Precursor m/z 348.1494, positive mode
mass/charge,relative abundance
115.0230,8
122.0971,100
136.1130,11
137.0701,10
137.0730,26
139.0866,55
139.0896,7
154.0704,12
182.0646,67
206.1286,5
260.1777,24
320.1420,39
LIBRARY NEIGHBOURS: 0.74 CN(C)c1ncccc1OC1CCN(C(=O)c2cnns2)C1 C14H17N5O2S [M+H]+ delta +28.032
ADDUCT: [M+H]+
NEUTRAL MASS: 347.1416
CANDIDATE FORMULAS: C16H21N5O2S (+1.5 ppm), C15H23ClFN3O3 (+2.7 ppm), C15H23ClF5N (-5.2 ppm); 63 CHNOPSFCl formulas within 10 ppm
FORMULA: C16H21N5O2S
PRECURSOR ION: C16H22N5O2S+
FRAGMENTS: 206.1286 C11H16N3O+; 139.0866 C7H11N2O+; 137.0701 C7H9N2O+; 122.0971 C8H12N+
GROUPS: amide; pyridine; pyrrolidine
SMILES: CCc1nnsc1C(=O)N1CCC(Oc2cccnc2N(C)C)C1
INSTRUMENT: Bruker timsTOF Pro 2
COLLISION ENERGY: 20 eV
CCS: 178.7
